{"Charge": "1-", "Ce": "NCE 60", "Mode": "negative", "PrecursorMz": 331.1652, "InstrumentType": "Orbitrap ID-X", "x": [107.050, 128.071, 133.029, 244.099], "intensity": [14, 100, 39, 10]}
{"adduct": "[M-H]-", "candidate_formulas": "C11H21FN8O3 (+1.2 ppm), C17H27F2O2P (+2.4 ppm), C18H24N2O4 (-3.4 ppm); 18 CHNOPSFCl formulas within 5 ppm", "formula": "C18H24N2O4", "fragments": "133.029 C8H5O2-, 128.071 C6H10NO2-, 107.050 C7H7O-", "smiles": "O=C(Cc1cccc(O)c1)N1CCC(C(=O)N2CCOCC2)CC1", "name": "2-(3-hydroxyphenyl)-1-[4-(morpholine-4-carbonyl)piperidin-1-yl]ethan-1-one"}
